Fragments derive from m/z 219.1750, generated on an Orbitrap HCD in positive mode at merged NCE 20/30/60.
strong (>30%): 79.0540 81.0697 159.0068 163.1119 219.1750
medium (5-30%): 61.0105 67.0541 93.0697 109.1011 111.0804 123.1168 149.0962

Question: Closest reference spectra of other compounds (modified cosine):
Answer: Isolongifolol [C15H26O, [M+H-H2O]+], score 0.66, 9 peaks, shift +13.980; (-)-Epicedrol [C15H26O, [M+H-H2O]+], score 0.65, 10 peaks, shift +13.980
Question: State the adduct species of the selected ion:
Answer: [M+H]+
Question: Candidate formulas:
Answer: C12H23FO2 (-2.2 ppm), C15H22O (+3.0 ppm)
Question: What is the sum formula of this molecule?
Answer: C15H22O
Question: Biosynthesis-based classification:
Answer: Terpenoids / Sesquiterpenoids / Eremophilane sesquiterpenoids
Question: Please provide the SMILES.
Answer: C=C(C)C1CCC2=CC(=O)CC(C)C2(C)C1
Question: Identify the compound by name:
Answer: Nootkatone
Question: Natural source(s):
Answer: Cyperus rotundus, Citrus maxima, Alpinia oxyphylla, Juniperus communis, among others
